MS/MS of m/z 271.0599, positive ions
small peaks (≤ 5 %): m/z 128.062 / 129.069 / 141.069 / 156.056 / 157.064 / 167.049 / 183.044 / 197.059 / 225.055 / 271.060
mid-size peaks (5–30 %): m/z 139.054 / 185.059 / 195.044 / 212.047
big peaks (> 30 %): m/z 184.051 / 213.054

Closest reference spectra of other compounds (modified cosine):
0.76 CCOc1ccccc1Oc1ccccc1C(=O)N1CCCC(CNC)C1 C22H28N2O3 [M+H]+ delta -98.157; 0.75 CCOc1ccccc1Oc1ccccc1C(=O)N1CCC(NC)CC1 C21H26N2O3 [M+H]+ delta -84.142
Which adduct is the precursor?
[M+H]+
Give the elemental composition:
C15H10O5
Assign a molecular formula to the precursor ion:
C15H11O5+
What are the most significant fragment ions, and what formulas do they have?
213.054 C13H9O3+, 212.047 C13H8O3+, 195.044 C13H7O2+, 185.059 C12H9O2+, 184.051 C12H8O2+
Contained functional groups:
carboxylic acid; benzene ring
Putative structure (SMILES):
O=C(O)COc1ccc2c(=O)c3ccccc3oc2c1
Exam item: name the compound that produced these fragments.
2-((9-oxo-9H-xanthen-3-yl)oxy)acetic acid
Instrument:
Orbitrap ID-X
Collision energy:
60% (normalized)
